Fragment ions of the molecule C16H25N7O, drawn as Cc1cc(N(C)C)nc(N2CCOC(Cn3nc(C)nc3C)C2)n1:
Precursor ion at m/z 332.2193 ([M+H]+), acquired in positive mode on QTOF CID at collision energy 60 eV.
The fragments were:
<mass_to_charge>80.050 95.061 107.061 109.077 119.061 136.088 154.098 163.098 165.114 177.114 179.130 191.130</mass_to_charge>
<int>10 37 47 38 15 86 33 14 16 35 100 24</int>
<ann>"C5H6N+" "C5H7N2+" "C6H7N2+" "C6H9N2+" "C7H7N2+" "C7H10N3+" "C7H12N3O+" "C8H11N4+" "C8H13N4+" "C9H13N4+" "C9H15N4+" "C10H15N4+"</ann>
